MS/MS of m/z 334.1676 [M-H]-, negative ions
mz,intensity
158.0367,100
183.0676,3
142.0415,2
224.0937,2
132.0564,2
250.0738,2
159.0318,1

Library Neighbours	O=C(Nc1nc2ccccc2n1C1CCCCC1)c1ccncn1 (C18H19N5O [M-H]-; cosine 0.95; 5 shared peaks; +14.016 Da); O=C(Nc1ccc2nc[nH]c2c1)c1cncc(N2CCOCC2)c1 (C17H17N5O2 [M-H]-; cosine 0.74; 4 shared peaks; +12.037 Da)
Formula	C19H21N5O
Fragments	158.0367 C8H4N3O-
Smiles	Cc1nccc(C(=O)Nc2nc3ccccc3n2C2CCCCC2)n1
Instrument	Bruker timsTOF Pro 2
Collision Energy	60 eV
Ccs	185.5
